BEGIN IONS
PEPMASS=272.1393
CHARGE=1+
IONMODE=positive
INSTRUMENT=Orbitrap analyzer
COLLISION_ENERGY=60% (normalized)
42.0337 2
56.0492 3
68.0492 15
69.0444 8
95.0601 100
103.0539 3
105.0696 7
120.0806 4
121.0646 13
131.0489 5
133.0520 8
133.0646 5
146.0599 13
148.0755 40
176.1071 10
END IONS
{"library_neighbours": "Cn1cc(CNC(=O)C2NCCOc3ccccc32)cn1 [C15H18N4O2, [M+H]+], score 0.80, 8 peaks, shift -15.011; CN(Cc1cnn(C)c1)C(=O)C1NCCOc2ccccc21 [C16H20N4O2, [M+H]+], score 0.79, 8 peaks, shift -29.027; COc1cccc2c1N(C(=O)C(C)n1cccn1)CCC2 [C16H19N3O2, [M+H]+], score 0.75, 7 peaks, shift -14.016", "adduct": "[M+H]+", "formula": "C15H17N3O2", "precursor_ion": "C15H18N3O2+", "fragments": "148.0755 C9H10NO+; 146.0599 C9H8NO+; 121.0646 C8H9O+; 95.0601 C5H7N2+; 68.0492 C4H6N+", "smiles": "CC(C(=O)N1CCc2ccc(O)cc2C1)n1cccn1"}
